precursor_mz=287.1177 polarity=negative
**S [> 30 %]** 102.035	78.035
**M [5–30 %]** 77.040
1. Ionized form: [M-H]-
2. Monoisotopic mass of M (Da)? 288.1263
3. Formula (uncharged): C19H16N2O
4. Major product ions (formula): 102.035 C7H4N-; 78.035 C5H4N-; 77.040 C6H5-
5. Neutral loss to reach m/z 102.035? C12H11NO
6. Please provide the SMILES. O=C(NC(c1ccccc1)c1ccccc1)c1ccncc1
7. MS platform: Bruker timsTOF Pro 2
8. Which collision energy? 40 eV
9. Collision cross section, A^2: 183.8
